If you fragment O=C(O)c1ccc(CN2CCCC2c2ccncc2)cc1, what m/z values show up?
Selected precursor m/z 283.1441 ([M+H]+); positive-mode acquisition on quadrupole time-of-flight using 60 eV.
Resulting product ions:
135.045=14%, 130.066=2%, 107.050=100%, 79.055=5%, 77.039=26%
